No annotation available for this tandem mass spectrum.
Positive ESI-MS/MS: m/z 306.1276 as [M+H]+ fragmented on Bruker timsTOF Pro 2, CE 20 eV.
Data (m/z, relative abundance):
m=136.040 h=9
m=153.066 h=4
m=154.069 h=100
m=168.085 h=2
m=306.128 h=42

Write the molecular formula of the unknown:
C15H19N3O2S
Which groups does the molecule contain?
amide; methoxy; pyridine; thiazole
Compound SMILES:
CCc1nc(CCNC(=O)c2cccnc2OC)sc1C
